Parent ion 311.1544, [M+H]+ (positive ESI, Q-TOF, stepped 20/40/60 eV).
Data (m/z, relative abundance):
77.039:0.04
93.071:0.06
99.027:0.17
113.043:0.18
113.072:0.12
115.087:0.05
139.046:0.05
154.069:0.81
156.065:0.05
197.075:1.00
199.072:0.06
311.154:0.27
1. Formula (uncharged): C14H22N4O2S
2. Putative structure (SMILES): O=C1CN(C(=O)NCc2nc(C(C)(C)C)cs2)CC(C)N1
